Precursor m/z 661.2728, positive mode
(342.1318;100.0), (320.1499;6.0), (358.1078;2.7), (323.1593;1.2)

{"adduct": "[2M+Na]+", "neutral_mass": "319.1420", "formula": "C17H21NO5", "precursor_ion": "C34H42N2NaO10+", "instrument": "Bruker timsTOF Pro 2", "collision_energy": "20 eV", "ccs": "233.2"}
